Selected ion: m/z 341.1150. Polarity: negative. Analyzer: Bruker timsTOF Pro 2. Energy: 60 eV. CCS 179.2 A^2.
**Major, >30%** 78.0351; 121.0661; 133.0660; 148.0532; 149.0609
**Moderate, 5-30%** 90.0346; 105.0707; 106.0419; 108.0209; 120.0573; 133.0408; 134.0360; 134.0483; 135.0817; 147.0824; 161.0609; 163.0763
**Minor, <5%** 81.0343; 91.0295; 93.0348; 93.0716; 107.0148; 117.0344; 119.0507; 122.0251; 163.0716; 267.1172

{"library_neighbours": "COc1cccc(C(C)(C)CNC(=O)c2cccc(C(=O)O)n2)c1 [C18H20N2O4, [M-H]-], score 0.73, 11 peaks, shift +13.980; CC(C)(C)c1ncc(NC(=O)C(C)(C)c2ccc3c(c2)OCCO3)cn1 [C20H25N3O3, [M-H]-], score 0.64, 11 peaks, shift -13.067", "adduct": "[M-H]-", "candidate_formulas": "C18H18N2O5 (+2.1 ppm), C12H27N2O3PS2 (+6.4 ppm), C16H17F3N2O3 (+9.2 ppm); 76 CHNOPSFCl formulas within 10 ppm", "formula": "C18H18N2O5", "smiles": "CC(C)(CNC(=O)c1cccc(C(=O)O)n1)c1ccc2c(c1)OCO2", "name": "6-{[2-(1,3-dioxaindan-5-yl)-2-methylpropyl]carbamoyl}pyridine-2-carboxylic acid"}
